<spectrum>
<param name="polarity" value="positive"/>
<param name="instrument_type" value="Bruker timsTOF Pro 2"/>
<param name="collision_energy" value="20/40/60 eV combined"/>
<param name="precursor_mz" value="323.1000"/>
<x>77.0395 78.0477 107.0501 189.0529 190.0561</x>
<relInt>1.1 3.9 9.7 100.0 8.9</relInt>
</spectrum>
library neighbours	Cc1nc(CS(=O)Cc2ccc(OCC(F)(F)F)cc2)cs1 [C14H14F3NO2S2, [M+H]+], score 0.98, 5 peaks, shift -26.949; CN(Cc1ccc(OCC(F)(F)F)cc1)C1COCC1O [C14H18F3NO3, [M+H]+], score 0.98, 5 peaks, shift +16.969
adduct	[M+H]+
formula	C16H13F3N2O2
fragments	189.0529 C9H8F3O+
smiles	Cc1ccn(Cc2ccc(OCC(F)(F)F)cc2)c(=O)c1C#N
name	4-methyl-2-oxo-1-{[4-(2,2,2-trifluoroethoxy)phenyl]methyl}-1,2-dihydropyridine-3-carbonitrile
